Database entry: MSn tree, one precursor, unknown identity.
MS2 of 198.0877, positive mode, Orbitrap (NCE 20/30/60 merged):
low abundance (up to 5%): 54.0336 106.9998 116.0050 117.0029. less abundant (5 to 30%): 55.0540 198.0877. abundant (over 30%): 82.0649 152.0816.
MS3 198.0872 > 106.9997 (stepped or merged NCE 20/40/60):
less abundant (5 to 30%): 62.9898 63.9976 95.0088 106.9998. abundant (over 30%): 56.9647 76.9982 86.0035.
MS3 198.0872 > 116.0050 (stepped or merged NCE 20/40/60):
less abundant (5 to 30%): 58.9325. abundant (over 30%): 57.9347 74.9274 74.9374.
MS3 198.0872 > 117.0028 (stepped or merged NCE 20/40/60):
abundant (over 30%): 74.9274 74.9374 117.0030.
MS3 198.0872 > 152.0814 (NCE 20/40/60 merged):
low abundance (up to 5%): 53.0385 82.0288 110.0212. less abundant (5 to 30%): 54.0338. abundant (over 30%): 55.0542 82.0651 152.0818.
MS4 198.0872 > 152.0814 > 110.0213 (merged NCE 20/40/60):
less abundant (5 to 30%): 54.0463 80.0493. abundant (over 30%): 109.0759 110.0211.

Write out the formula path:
C8H12N3O3+ -(CH2O2)-> C7H10N3O+
Adduct	[M+H]+
Formula	C8H11N3O3
Smiles	O=C(O)Cn1nc2n(c1=O)CCCC2
